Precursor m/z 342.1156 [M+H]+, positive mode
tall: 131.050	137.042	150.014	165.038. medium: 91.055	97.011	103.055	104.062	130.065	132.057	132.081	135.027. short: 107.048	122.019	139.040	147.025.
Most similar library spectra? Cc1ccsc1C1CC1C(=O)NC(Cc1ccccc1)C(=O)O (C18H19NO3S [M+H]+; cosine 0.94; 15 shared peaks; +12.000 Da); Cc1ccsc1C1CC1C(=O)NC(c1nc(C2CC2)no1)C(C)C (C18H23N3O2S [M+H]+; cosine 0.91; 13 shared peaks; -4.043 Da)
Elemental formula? C19H19NO3S
Annotate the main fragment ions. 165.038 C9H9OS+, 150.014 C8H6OS+, 137.042 C8H9S+, 132.081 C9H10N+, 131.050 C9H7O+
Mass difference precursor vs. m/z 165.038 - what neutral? C10H11NO2
Top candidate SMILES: Cc1ccsc1C1CC1C(=O)N1Cc2ccccc2CC1C(=O)O
Instrument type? Bruker timsTOF Pro 2
Energy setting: 40 eV
Collision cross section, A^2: 177.2
